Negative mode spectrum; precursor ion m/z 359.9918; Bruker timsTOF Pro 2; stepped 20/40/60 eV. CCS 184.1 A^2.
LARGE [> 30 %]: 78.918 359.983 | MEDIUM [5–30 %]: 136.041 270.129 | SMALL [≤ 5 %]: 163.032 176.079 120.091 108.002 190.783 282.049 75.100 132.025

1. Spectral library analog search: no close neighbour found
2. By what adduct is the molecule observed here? [M-H]-
3. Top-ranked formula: C13H16BrNO4S
4. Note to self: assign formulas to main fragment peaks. 136.041 C7H6NO2-, 78.918 Br-
5. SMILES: CC(C(=O)N1CCOC(CC(=O)O)C1)c1ccc(Br)s1
